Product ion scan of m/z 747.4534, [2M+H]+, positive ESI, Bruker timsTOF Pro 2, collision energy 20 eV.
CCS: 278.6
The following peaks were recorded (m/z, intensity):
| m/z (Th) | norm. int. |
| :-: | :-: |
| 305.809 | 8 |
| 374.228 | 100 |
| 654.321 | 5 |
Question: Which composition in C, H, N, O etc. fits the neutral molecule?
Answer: C18H27N7O2
